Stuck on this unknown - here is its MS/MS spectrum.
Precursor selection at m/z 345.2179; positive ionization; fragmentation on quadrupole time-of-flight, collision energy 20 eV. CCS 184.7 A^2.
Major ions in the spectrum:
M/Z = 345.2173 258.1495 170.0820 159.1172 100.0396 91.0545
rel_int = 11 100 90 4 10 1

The [M+H]+ assignment implies a neutral mass of 345.2179 - 1.0073 = 344.2106 Da.
How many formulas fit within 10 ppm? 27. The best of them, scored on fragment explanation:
C11H30FN6O3P +1.5 ppm, 94%
C20H28N2O3 +1.8 ppm, 100%
C14H29N6O2P +4.8 ppm, 56%
Going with C20H28N2O3 here - most fragments fit it, +1.8 ppm off, RDBE 8.
Fragment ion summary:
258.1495 C16H20NO2+, loss of morpholine (C4H9NO)
170.0820 C8H12NO3+, loss of C12H17N
159.1172 C12H15+, loss of C8H14N2O3
100.0396 C4H6NO2+, loss of C16H23NO
Cleavage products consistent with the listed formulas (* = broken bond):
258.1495 *C(=O)CCC(=O)NC1CCCC1Cc1ccccc1
170.0820 *C(=O)CCC(=O)N1CCOCC1
159.1172 *C1CCCC1Cc1ccccc1
100.0396 *NC(=O)CCC(*)=O
Spectrum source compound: O=C(CCC(=O)N1CCOCC1)NC1CCCC1Cc1ccccc1, C20H28N2O3.
